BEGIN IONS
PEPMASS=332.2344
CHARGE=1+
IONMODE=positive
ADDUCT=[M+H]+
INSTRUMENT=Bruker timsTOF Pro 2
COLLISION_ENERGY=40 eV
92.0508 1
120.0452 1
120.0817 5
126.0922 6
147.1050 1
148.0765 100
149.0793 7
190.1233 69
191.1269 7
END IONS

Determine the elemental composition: C19H29N3O2. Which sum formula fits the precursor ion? C19H30N3O2+. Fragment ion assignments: 190.1233 C12H16NO+, 148.0765 C9H10NO+, 126.0922 C7H12NO+. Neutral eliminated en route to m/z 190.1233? C7H14N2O. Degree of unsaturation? 7. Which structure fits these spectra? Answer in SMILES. CCN(c1ccc(C(=O)NC(C)CN2CCCC2=O)cc1)C(C)C.
